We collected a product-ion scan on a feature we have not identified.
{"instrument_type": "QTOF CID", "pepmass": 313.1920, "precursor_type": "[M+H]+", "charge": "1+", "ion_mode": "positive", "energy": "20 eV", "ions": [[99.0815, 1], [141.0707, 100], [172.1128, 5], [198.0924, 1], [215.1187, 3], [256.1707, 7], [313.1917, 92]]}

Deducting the [M+H]+ adduct from the precursor gives 313.1920 - 1.0073 = 312.1847 Da.
Mass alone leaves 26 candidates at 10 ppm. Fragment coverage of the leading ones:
C10H26FN6O2P +2.7 ppm, 99%
C19H24N2O2 +3.0 ppm, 99%
C9H22F2N8O2 +4.3 ppm, 13%
C12H21FN8O +8.0 ppm, 13%
C24H24 -9.9 ppm, 85%
Tied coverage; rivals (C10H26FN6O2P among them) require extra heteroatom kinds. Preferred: C19H24N2O2, +3.0 ppm, RDBE 9.
Interpreting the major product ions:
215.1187 C13H15N2O+, loss of C6H10O
172.1128 C12H14N+, loss of C7H11NO2
141.0707 C11H9+, loss of C8H16N2O2
Result: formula C19H24N2O2, SMILES CC(NC(=O)N(C)Cc1ccc2ccccc2c1)C1CCCO1
